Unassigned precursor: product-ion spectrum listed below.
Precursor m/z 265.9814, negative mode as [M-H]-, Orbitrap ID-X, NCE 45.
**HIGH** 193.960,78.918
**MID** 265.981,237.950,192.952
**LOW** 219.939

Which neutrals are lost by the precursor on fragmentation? C2H4 (ethylene) to 237.950; C2H6O (ethanol) to 219.939
What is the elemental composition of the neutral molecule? C11H10BrNO2
Which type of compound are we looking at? Indoles and derivatives
Functional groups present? ester, benzene ring, indole, aryl bromide
Annotation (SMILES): O=C(OCC)c1c[nH]c2cc(Br)ccc12
What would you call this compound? ethyl 6-bromo-1H-indole-3-carboxylate
